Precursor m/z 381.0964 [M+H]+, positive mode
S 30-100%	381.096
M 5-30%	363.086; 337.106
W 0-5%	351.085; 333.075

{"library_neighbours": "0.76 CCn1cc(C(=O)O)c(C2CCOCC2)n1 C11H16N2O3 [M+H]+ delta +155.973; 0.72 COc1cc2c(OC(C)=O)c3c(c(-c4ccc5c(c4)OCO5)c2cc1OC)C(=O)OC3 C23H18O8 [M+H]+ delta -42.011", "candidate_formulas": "C12H13ClF4N8 (+0.9 ppm), C21H16O7 (-1.3 ppm), C18H16N6S2 (+3.5 ppm), C11H18Cl2F4N6 (-3.9 ppm); 89 CHNOPSFCl formulas within 5 ppm", "formula": "C21H16O7", "fragments": "363.086 C21H15O6+, 351.085 C20H15O6+, 337.106 C20H17O5+", "class": "Lignans, neolignans and related compounds > Arylnaphthalene lignans", "np_class": "Shikimates and Phenylpropanoids > Lignans > Arylnaphthalene and aryltetralin lignans", "smiles": "COc1cc2c(-c3ccc4c(c3)OCO4)c3c(c(O)c2cc1OC)COC3=O", "name": "Diphyllin", "reported_from": "Cleistanthus collinus, Justicia procumbens, Taiwania cryptomerioides and others", "instrument": "Orbitrap ID-X", "collision_energy": "NCE 20%"}
